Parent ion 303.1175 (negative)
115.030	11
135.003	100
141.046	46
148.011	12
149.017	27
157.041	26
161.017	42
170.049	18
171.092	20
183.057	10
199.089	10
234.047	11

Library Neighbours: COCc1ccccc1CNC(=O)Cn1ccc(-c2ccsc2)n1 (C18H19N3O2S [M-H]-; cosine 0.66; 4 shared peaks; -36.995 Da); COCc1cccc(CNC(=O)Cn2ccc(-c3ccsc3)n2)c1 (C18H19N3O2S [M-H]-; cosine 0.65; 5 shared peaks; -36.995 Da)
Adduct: [M-H]-
Candidate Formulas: C16H20N2O2S (+0.7 ppm), C15H22ClFO3 (+2.1 ppm), C10H23Cl2FN4O (+4.9 ppm), C7H19F2N6O3P (+7.7 ppm); 42 CHNOPSFCl formulas within 10 ppm
Formula: C16H20N2O2S
Precursor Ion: C16H19N2O2S-
Groups: amide, nitrile, thiophene
Smiles: c12c(sc(NC(=O)C3CCOC3)c1C#N)CCCCCC2
Instrument: Bruker timsTOF Pro 2
Collision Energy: 60 eV
Ccs: 176.9
